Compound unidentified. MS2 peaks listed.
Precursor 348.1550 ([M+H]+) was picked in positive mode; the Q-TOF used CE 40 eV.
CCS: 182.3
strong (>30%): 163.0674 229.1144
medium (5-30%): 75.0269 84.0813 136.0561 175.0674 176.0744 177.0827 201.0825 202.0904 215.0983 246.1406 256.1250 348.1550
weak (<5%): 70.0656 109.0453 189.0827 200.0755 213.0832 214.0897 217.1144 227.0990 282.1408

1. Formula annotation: C18H22FN3OS
2. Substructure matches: amide; thioether; benzene ring; piperidine; imidazole; aryl fluoride
3. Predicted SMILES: c1(F)cccc(-c2cnc(C3CCCCN3C(=O)C(C)SC)[nH]2)c1
